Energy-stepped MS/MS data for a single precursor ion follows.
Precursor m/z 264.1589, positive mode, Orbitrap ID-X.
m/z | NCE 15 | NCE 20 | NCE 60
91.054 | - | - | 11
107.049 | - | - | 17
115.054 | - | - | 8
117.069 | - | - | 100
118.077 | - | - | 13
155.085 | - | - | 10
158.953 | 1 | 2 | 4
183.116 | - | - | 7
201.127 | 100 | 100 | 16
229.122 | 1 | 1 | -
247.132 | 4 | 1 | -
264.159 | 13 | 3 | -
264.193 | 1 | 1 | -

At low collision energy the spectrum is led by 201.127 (C14H17O+); at high energy, 117.069 (C9H9+) takes over.
Q: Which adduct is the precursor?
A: [M+NH4]+
Q: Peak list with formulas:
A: 201.127 C14H17O+; 118.077 C9H10+; 117.069 C9H9+; 107.049 C7H7O+; 91.054 C7H7+
Q: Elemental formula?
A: C15H18O3
Q: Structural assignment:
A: CC(C(=O)O)c1ccc(CC2CCCC2=O)cc1
Q: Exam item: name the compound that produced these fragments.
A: Loxoprofen
